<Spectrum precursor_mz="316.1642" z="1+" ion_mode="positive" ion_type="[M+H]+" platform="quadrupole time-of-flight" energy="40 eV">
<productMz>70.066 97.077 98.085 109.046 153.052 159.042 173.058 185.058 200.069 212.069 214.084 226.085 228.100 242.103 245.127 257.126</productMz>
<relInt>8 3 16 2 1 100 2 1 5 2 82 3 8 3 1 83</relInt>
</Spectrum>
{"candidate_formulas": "C15H20F3N3O (+3.4 ppm), C15H23F2N3S (-3.7 ppm), C10H21N9OS (-6.5 ppm), C12H21N5O5 (+8.4 ppm); 32 CHNOPSFCl formulas within 10 ppm", "formula": "C15H20F3N3O", "smiles": "NC(=O)CCN1CCN(Cc2cccc(C(F)(F)F)c2)CC1", "name": "3-(4-{[3-(trifluoromethyl)phenyl]methyl}piperazin-1-yl)propanamide"}
